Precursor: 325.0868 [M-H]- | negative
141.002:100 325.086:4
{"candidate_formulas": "C14H18N2O5S (+1.3 ppm), C11H22N2O5S2 (-9.0 ppm), C10H14N8O3S (+9.6 ppm); 75 CHNOPSFCl formulas within 10 ppm", "formula": "C14H18N2O5S", "smiles": "COC(=O)c1ccc(C(=O)NC2CCCN(C(=O)OC)C2)s1", "instrument": "Bruker timsTOF Pro 2", "collision_energy": "20/40/60 eV combined", "ccs": "181.5"}
